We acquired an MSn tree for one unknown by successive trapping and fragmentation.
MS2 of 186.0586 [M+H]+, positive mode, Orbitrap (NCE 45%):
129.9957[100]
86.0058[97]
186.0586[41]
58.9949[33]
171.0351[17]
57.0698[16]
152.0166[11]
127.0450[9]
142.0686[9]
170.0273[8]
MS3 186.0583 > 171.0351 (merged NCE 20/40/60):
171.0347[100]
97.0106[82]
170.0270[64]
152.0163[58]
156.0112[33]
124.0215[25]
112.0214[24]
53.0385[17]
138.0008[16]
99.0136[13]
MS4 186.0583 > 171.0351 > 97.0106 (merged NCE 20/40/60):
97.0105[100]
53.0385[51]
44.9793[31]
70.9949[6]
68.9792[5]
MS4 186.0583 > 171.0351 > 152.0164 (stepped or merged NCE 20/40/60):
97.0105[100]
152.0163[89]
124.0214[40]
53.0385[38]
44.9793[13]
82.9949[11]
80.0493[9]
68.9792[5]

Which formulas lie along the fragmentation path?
C8H12NO2S+ -(CH3)-> C7H9NO2S+ -(H3O)-> C7H6NOS+
Formula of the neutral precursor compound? C8H11NO2S. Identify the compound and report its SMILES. CC(C)(C)c1ncsc1C(=O)O.
